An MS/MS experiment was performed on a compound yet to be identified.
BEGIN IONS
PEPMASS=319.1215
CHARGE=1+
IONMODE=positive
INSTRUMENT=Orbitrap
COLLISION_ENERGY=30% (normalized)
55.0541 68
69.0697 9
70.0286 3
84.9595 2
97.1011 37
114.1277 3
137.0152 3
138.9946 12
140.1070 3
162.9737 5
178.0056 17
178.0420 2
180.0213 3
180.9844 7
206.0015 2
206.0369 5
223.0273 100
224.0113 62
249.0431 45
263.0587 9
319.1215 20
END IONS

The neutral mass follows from [M+H]+ as 319.1215 - 1.0073 = 318.1142 Da.
formula_candidates=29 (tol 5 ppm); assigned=C17H19ClN2O2; error=+2.3 ppm; rdbe=9
What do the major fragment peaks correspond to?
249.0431 C12H10ClN2O2+, loss of C5H10
223.0273 C10H8ClN2O2+, loss of C7H12
178.0056 C9H5ClNO+, loss of C8H15NO
97.1011 C7H13+, loss of C10H7ClN2O2
55.0541 C4H7+, loss of C13H13ClN2O2
Fragment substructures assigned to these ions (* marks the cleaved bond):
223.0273 *N(*)C(=O)c1cc(-c2ccccc2Cl)on1
178.0056 *c1cc(-c2ccccc2Cl)on1
97.1011 *C(C)CCCC(*)C
Identified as CC1CCCC(C)N1C(=O)c1cc(-c2ccccc2Cl)on1 (molecular formula C17H19ClN2O2).
Similar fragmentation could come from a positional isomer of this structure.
